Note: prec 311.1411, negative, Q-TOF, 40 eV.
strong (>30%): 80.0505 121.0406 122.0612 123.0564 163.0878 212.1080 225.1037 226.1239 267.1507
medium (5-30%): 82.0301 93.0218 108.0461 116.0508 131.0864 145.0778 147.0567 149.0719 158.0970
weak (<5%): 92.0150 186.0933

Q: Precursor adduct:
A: [M-H]-
Q: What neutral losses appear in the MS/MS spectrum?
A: CO2 (carbon dioxide) to 267.1507
Q: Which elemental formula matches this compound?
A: C18H20N2O3
Q: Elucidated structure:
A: c1ccc(C2CC(C)N(C(=O)c3ccc(C(=O)O)n3C)C2)cc1
